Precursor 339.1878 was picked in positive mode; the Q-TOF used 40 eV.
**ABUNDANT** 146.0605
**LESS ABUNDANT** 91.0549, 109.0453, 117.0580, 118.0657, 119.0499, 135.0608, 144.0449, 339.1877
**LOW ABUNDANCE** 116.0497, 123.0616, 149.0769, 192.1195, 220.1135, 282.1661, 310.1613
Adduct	[M+H]+
Precursor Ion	C21H24FN2O+
Fragments	146.0605 C9H8NO+, 144.0449 C9H6NO+, 119.0499 C8H7O+, 118.0657 C8H8N+, 109.0453 C7H6F+
Diagnostic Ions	109.0453 = fluorobenzyl
Formula	C21H23FN2O
Smiles	C(c1ccccc1F)C1CCN(C(=O)c2ccc3c(c2)CNC3)CC1
